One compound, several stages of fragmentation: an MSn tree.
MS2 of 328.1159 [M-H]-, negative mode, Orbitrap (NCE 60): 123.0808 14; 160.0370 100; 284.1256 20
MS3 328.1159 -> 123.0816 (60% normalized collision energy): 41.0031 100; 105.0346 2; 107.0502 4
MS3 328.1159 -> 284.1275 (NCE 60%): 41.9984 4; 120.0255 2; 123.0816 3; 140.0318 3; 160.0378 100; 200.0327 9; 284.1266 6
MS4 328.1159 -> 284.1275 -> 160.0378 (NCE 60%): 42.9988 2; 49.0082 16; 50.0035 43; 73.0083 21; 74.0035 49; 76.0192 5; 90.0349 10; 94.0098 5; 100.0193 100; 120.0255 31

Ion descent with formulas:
C16H17F3NO3- -(C8H6F3NO2)-> C8H11O-
C16H17F3NO3- -(CO2)-> C15H17F3NO- -(C8H12O)-> C7H5F3N-
{"formula": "C16H18F3NO3", "smiles": "O=C(O)CC1(CC(=O)Nc2ccc(C(F)(F)F)cc2)CCCC1"}
